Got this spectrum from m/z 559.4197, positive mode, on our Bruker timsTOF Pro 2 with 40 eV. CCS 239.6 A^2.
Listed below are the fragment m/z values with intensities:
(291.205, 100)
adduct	[2M+Na]+
neutral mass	268.2151
formula	C15H28N2O2
precursor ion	C30H56N4NaO4+
